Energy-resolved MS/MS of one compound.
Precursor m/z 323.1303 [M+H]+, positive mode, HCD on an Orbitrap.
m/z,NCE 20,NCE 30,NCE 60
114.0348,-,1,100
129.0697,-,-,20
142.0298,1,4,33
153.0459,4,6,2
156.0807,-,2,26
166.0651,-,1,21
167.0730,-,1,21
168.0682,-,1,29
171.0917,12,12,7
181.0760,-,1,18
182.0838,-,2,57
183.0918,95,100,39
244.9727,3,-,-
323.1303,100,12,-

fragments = 183.0918 C12H11N2+, 182.0838 C12H10N2+, 181.0760 C12H9N2+, 171.0917 C11H11N2+, 168.0682 C11H8N2+, 166.0651 C12H8N+, 156.0807 C11H10N+
formula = C18H15FN4O
smiles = O=C(c1ccc(F)cn1)N1CCc2c(cnn2-c2ccccc2)C1
